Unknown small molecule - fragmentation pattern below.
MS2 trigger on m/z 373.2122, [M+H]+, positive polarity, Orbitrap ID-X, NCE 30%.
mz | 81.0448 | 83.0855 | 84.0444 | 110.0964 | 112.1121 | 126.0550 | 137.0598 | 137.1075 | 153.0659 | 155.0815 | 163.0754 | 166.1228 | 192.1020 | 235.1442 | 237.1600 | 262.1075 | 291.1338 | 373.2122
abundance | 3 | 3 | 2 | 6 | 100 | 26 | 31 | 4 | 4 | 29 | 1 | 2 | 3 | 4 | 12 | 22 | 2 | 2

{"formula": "C21H28N2O4", "smiles": "COc1ccc2c(c1)OCCN(C(=O)C1CC(=O)N(C3CCCCC3)C1)C2"}
